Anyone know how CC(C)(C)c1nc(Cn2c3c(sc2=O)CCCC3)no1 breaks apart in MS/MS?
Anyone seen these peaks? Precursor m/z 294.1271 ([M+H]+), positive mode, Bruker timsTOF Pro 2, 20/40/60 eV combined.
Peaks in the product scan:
tall: 140.0539 / 168.0486 / 234.1604 / 294.1272 | medium: 79.0548 / 98.0066 / 112.0222 / 210.0703 | short: 77.0393 / 85.0112 / 113.0429 / 150.1034 / 156.0484 / 160.0883 / 216.1501
